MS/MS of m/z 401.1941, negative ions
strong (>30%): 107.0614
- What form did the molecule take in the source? [M+HCOO]-
- Empirical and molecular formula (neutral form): C18H24N6O2
- Identify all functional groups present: urea, pyridine, piperidine
- Compound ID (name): 3-[1-(4-ethyl-3-oxo-3,4-dihydropyrazin-2-yl)piperidin-4-yl]-1-(2-methylpyridin-4-yl)urea
- Give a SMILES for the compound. CCn1ccnc(N2CCC(NC(=O)Nc3ccnc(C)c3)CC2)c1=O
- Instrument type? Bruker timsTOF Pro 2
- Collision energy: 60 eV
- CCS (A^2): 208.2
